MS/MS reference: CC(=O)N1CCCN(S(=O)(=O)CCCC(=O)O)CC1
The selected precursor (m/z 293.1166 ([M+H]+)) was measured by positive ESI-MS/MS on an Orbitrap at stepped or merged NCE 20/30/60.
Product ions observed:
{"msms": {"233.0953": [100, "C9H17N2O3S+"],"251.1058": [91, "C9H19N2O4S+"],"275.1061": [54, "C11H19N2O4S+"],"293.1161": [37, "C11H21N2O5S+"],"69.0331": [35, "C4H5O+"],"43.0177": [18, "C2H3O+"],"99.0912": [18, "C5H11N2+"],"101.1070": [17, "C5H13N2+"],"98.0835": [13, "C5H10N2+"],"87.0437": [13, "C4H7O2+"],"58.0648": [11, "C3H8N+"],"45.0333": [10, "C2H5O+"],"190.0530": [8, "C7H12NO3S+"],"70.0648": [7, "C4H8N+"],"41.0384": [7, "C3H5+"],"143.1177": [6, "C7H15N2O+"],"68.0491": [6, "C4H6N+"],"56.0492": [5, "C3H6N+"],"44.0493": [5, "C2H6N+"],"82.0647": [4, "C5H8N+"]}}
